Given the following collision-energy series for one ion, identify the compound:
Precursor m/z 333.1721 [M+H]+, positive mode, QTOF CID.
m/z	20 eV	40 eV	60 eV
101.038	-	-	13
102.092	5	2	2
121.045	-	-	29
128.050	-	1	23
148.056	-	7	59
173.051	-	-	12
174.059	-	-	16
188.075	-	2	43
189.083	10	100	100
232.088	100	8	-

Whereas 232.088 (C12H11FN3O+) is the most intense fragment under gentle conditions, 189.083 (C11H10FN2+) prevails under harsh ones.
So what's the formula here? C17H21FN4O2
Structure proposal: Cn1ccnc1C(NC(=O)N1CCC(O)CC1)c1cccc(F)c1
